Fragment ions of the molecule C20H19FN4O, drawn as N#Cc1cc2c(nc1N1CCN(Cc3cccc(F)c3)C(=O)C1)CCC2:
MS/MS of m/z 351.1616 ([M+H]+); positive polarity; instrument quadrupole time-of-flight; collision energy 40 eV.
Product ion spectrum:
# above 30% of base peak
109.045 [C7H6F+], 186.103 [C11H12N3+], 200.119 [C12H14N3+]
# 5-30%
152.087 [C9H11FN+], 172.087 [C10H10N3+], 213.114 [C12H13N4+]
# below 5%
83.030, 123.061 [C8H8F+], 184.088, 188.119 [C11H14N3+], 198.103, 241.109 [C13H13N4O+]
CCS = 173.0
